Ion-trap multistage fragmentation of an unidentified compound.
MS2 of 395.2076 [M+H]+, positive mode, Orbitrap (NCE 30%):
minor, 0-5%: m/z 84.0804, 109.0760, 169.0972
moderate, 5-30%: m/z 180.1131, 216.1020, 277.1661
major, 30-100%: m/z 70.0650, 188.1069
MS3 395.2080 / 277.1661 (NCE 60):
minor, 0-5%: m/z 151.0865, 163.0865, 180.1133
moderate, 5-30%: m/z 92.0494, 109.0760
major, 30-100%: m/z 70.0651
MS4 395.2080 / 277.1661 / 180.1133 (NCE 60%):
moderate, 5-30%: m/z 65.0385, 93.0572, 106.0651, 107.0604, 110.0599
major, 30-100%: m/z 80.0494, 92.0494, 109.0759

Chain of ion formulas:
C22H27N4O3+, minus C8H6O gives C14H21N4O2+, minus C5H7NO gives C9H14N3O+
Q: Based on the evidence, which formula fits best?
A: C22H26N4O3
Q: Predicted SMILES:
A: O=C(NCCC(=O)NCc1cccnc1)C1CCCN1C(=O)Cc1ccccc1
